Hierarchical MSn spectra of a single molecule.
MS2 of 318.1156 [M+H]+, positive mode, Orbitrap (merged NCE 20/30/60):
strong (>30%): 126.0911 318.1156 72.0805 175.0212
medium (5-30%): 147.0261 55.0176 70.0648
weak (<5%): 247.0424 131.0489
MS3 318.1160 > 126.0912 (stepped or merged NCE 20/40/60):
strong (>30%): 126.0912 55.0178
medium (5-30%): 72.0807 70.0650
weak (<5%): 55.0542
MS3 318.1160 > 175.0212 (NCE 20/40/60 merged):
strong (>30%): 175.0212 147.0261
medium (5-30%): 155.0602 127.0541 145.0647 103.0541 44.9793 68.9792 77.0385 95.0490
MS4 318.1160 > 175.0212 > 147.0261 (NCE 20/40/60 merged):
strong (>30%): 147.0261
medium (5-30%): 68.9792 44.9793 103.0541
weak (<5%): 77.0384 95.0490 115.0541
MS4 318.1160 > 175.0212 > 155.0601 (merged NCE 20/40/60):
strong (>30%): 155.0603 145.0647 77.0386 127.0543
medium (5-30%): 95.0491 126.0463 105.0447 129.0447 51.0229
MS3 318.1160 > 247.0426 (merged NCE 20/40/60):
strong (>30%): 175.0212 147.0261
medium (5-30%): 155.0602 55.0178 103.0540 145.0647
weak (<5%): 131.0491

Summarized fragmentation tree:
C17H20NO3S+ -(C10H8O2S)-> C7H12NO+
C17H20NO3S+ -(C7H13NO2)-> C10H7OS+ -(CO)-> C9H7S+
C17H20NO3S+ -(C4H9N)-> C13H11O3S+
Which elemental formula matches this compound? C17H19NO3S
Any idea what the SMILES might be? O=C(CCS(=O)(=O)c1ccc2ccccc2c1)N1CCCC1
